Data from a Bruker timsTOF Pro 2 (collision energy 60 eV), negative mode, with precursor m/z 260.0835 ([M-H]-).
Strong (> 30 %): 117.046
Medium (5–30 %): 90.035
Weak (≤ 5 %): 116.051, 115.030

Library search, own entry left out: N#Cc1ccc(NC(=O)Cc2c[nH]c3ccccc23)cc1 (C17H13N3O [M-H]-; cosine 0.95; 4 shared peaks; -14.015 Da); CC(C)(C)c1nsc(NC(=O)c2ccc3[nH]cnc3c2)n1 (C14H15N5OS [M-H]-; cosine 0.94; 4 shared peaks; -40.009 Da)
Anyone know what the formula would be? C16H11N3O
Fragment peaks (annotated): 117.046 C7H5N2-, 116.051 C8H6N-, 115.030 C7H3N2-, 90.035 C6H4N-
Groups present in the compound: amide, nitrile, benzene ring, indole
What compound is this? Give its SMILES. N#Cc1ccc(NC(=O)c2c[nH]c3ccccc23)cc1
